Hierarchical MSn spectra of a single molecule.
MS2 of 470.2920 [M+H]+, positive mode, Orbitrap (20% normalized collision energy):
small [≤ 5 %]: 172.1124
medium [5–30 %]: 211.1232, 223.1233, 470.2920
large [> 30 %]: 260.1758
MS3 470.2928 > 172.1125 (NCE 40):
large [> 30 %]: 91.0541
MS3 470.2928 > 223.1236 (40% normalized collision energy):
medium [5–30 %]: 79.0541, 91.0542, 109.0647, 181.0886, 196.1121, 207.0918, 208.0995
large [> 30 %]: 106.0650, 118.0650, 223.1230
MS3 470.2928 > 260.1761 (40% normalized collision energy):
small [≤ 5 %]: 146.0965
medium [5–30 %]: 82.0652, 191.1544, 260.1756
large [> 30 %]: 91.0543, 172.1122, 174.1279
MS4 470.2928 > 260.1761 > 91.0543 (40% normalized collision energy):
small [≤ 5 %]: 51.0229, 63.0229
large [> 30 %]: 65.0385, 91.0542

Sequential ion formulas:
C29H36N5O+ -(C17H22N4O)-> C12H14N+
C29H36N5O+ -(C14H21N3O)-> C15H15N2+
C29H36N5O+ -(C14H14N2)-> C15H22N3O+ -(C8H15N3O)-> C7H7+
formula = C29H35N5O
smiles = C1(NC(=O)CN2CC=C(c3cnn(-c4ccc(C)cc4)c3)CC2)CCN(Cc2ccccc2)CC1
name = N-(1-BENZYLPIPERIDIN-4-YL)-2-{4-[1-(4-METHYLPHENYL)-1H-PYRAZOL-4-YL]-1,2,3,6-TETRAHYDROPYRIDIN-1-YL}ACETAMIDE
